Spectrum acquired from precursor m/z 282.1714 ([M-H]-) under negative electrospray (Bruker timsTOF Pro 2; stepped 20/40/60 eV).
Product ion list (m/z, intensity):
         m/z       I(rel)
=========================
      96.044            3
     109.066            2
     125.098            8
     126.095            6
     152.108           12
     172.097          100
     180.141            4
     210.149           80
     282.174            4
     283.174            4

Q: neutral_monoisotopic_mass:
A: 283.1784
Q: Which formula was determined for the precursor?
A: C15H24NO4-
Q: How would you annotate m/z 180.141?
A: C11H18NO-
Q: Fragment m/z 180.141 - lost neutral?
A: C4H6O3
Q: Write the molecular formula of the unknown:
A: C15H25NO4
Q: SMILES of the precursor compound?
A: O=C(O)CCN(C(=O)CC1CCCC1)C1CCOCC1
